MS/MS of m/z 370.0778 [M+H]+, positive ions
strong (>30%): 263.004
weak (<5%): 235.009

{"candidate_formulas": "C19H16ClN3OS (+0.7 ppm), C15H6F3N9 (+1.9 ppm), C11H20ClN5O3S2 (+2.5 ppm), C16H14ClF6N (-3.7 ppm); 68 CHNOPSFCl formulas within 5 ppm", "formula": "C19H16ClN3OS", "precursor_ion": "C19H17ClN3OS+", "fragments": "263.004 C12H8ClN2OS+", "smiles": "c1cccc(CNC(=O)CSc2ccc(-c3ccc(Cl)cc3)nn2)c1", "instrument": "Orbitrap ID-X", "collision_energy": "NCE 20"}
